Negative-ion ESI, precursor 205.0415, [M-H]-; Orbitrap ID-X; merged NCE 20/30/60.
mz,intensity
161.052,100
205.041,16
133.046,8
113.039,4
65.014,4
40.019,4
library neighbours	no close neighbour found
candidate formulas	C7H11ClF4 (+1.1 ppm), C10H7FN2O2 (-1.8 ppm), C5H8ClFN6 (+2.3 ppm), C13H6N2O (+3.7 ppm); 5 CHNOPSFCl formulas within 5 ppm
formula	C10H7FN2O2
precursor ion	C10H6FN2O2-
smiles	O=C(O)c1cn[nH]c1-c1ccc(F)cc1
